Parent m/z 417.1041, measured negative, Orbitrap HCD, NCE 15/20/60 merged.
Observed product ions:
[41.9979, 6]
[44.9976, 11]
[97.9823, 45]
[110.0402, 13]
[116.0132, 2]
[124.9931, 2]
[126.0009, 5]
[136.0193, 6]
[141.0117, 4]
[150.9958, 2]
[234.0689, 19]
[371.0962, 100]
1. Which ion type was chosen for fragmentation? [M+HCOO]-
2. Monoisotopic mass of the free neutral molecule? 372.1056
3. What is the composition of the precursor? C19H18FN4O4S-
4. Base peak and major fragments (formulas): 41.9979 CNO-
5. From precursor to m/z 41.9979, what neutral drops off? C18H18FN3O3S
6. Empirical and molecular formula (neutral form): C18H17FN4O2S
7. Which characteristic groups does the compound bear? urea, benzene ring, piperidine, furan, aryl fluoride
8. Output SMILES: O=C(Nc1ccc(F)cc1)N1CCC(c2nnc(-c3ccco3)s2)CC1
